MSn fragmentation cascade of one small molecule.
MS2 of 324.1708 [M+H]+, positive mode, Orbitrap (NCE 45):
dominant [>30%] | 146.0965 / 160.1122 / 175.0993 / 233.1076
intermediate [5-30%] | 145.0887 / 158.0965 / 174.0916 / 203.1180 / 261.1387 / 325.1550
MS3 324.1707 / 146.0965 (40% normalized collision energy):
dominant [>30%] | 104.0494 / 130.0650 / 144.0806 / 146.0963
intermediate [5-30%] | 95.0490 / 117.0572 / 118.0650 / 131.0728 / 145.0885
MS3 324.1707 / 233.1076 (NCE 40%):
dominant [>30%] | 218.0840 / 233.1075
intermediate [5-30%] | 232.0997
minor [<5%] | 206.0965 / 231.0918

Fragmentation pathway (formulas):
C19H22N3O2+, minus C9H10N2O2 gives C10H12N+
C19H22N3O2+, minus C3H9NO2 gives C16H13N2+
Which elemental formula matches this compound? C19H21N3O2. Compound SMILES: Cc1ccc(NC2CCCN(c3ccccc3)C2=O)cc1C(N)=O.
